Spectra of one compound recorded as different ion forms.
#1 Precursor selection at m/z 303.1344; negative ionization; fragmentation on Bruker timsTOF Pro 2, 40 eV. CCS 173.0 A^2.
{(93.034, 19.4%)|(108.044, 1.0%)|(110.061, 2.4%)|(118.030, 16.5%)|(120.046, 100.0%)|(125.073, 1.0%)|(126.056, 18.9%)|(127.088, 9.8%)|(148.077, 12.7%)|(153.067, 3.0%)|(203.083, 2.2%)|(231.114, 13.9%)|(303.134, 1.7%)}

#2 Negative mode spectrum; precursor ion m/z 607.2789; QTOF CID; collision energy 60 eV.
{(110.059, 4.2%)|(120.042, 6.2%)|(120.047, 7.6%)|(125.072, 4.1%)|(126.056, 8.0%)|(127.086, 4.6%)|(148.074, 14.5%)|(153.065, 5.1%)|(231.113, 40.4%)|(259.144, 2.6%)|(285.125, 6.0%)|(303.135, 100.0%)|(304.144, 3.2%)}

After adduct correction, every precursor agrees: 304.1417 from 303.1344 as [M-H]-; 304.1431 from 607.2789 as [2M-H]-.
Give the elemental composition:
C16H20N2O4
Peak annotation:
from the [M-H]- precursor, 231.114 C13H15N2O2-; 126.056 C6H8NO2-; 120.046 C7H6NO-; 118.030 C7H4NO-; 93.034 C6H5O-
Suggested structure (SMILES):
O=C(CN1CCCC1C(=O)O)NC1CCOc2ccccc21
Which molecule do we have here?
1-{[(3,4-dihydro-2H-1-benzopyran-4-yl)carbamoyl]methyl}pyrrolidine-2-carboxylic acid
